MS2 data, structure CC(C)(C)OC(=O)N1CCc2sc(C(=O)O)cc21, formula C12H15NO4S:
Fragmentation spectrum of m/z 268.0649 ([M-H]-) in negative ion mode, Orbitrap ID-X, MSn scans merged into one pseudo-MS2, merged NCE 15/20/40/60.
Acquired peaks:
{"mz": [41.9983,57.0344,83.9911,122.0067,123.0146,124.0224,150.0017,224.0743],
 "intensity": [0.27,0.11,0.17,0.18,0.27,0.34,1.00,0.53]}
